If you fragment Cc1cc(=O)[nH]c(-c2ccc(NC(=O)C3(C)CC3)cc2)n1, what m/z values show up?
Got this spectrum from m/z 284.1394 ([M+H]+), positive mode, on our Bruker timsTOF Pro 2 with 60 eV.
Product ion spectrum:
tall (> 30 %): m/z 84.0454 [C4H6NO+]; 119.0612; 120.0454 [C7H6NO+]
medium (5–30 %): m/z 83.0505 [C5H7O+]; 90.0348 [C6H4N+]; 91.0413 [C6H5N+]; 92.0501 [C6H6N+]; 103.0428 [C7H5N+]; 117.0588 [C8H7N+]; 118.0549; 131.0604; 143.0604 [C9H7N2+]; 144.0441 [C9H6NO+]; 145.0411; 145.0773 [C9H9N2+]; 157.0774 [C10H9N2+]; 171.0531; 172.0903; 173.1072; 174.0914 [C11H12NO+]
CCS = 175.1
